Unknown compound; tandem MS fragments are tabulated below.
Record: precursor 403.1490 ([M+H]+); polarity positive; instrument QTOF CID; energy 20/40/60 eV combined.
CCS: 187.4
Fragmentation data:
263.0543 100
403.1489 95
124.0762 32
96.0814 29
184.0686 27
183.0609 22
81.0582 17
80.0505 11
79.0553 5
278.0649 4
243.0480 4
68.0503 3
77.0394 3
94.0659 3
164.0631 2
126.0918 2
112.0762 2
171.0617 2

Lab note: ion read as [M+H]+, so M = 403.1490 - 1.0073 = 402.1417 Da.
Mass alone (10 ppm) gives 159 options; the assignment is C21H23FN2O3S, error +0.9 ppm, RDBE 11.
Annotated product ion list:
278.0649 C14H13FNO2S+, loss of C7H11NO
263.0543 C14H12FO2S+, loss of C7H12N2O
184.0686 C13H9F+, loss of C8H15N2O3S
183.0609 C13H8F+, loss of C8H16N2O3S
124.0762 C7H10NO+, loss of C14H14FNO2S
96.0814 C6H10N+, loss of C15H14FNO3S
81.0582 C5H7N+, loss of C16H17FNO3S
Taken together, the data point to CCc1onc(C)c1CNC(c1ccc(F)cc1)c1cccc(S(C)(=O)=O)c1 (C21H23FN2O3S).
